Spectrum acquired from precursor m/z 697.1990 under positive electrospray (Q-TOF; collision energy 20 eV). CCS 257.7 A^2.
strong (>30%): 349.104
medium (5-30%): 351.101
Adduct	[2M+H]+
Formula	C14H18F2N2O4S
Precursor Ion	C28H37F4N4O8S2+
